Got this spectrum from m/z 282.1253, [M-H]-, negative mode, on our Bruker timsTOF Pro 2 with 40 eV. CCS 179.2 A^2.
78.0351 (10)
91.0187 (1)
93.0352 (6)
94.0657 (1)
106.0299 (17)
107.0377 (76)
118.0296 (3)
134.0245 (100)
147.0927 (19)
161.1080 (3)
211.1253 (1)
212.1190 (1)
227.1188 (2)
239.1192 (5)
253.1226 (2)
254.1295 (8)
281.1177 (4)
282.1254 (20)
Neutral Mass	283.1321
Formula	C16H17N3O2
Fragments	147.0927 C9H11N2-, 134.0245 C7H4NO2-, 107.0377 C6H5NO-, 106.0299 C6H4NO-, 78.0351 C5H4N-
Groups	amide; phenol; benzene ring; pyrimidine
Name	2-cyclopentyl-N-(4-hydroxyphenyl)pyrimidine-4-carboxamide
Smiles	C1CCCC1c1nccc(C(=O)Nc2ccc(O)cc2)n1
